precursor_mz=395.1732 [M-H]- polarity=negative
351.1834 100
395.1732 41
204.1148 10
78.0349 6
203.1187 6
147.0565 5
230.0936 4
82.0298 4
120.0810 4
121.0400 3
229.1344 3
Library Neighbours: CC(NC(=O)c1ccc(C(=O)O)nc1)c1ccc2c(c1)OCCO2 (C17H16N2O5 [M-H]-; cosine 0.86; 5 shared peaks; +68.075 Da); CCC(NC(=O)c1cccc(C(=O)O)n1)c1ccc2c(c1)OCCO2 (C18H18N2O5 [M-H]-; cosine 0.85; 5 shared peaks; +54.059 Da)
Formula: C21H24N4O4
Fragments: 351.1834 C20H23N4O2-; 204.1148 C11H14N3O-; 78.0349 C5H4N-
Smiles: O=C(CN1CCN(C(=O)c2ccc(C(=O)O)nc2)CC1)Nc1ccccc1CC
Instrument: Bruker timsTOF Pro 2
Collision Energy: 20/40/60 eV combined
Ccs: 210.5
